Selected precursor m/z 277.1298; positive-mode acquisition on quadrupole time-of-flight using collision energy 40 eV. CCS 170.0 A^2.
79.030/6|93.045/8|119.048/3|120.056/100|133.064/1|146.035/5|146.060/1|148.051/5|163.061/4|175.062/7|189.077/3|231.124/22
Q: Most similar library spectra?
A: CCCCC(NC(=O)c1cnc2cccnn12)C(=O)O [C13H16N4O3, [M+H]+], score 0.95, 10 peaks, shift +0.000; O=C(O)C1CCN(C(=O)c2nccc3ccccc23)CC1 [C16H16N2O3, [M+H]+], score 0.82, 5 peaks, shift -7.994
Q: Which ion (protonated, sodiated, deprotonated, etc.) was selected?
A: [M+H]+
Q: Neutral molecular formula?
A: C13H16N4O3
Q: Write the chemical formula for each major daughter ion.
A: 231.124 C12H15N4O+, 175.062 C8H7N4O+, 120.056 C6H6N3+
Q: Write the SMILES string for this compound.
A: CC(C)CC(NC(=O)c1cnc2cccnn12)C(=O)O
